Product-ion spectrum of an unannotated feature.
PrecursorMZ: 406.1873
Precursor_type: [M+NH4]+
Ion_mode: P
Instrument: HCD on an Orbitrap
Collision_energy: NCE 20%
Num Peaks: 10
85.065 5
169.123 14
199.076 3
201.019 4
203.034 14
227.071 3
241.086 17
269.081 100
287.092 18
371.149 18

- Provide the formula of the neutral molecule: C21H24O7
- Please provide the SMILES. CC(C)CC(=O)OC(COc1c2occc2cc2ccc(=O)oc12)C(C)(C)O
- Compound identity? Heraclenol 2'-O-isovalerate
